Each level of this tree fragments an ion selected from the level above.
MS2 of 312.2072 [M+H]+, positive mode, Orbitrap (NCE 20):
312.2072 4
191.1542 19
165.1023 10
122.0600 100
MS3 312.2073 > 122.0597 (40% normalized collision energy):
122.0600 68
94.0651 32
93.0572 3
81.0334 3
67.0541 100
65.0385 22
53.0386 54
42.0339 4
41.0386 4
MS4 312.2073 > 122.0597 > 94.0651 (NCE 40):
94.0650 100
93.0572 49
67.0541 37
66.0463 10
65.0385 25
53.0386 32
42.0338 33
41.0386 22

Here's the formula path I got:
C19H26N3O+ -(C12H18N2)-> C7H8NO+ -(CO)-> C6H8N+
formula: C19H25N3O
smiles: CCc1ccc(C2CN(C(=O)c3cc(C)[nH]c3C)CCN2)cc1
